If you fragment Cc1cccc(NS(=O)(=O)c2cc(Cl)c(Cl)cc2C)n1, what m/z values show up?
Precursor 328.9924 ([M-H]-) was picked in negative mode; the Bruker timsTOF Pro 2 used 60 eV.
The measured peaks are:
90.036 3 C6H4N-
91.031 74 C5H3N2-
107.062 100 C6H7N2-
176.933 14 C6H3Cl2S-
204.929 11 C7H3Cl2OS-
206.922 3
